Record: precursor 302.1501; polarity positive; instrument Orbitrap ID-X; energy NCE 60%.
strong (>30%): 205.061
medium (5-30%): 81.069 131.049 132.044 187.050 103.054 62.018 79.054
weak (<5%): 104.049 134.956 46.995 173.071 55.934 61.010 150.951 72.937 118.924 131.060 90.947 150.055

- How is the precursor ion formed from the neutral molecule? [M+H]+
- Monoisotopic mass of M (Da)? 301.1426
- Write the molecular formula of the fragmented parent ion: C16H20N3O3+
- Exercise: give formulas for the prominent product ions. 187.050 C10H7N2O2+, 81.069 C6H9+, 79.054 C6H7+
- Composition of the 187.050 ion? C10H7N2O2+
- Which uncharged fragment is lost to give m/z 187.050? C6H13NO
- Determine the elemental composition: C16H19N3O3
- Number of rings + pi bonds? 9
- Which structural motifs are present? amide; phenol; benzene ring; pyrazole
- Structure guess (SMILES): CC1(C)CC(NC(=O)c2cc(-c3ccccc3O)n[nH]2)CO1
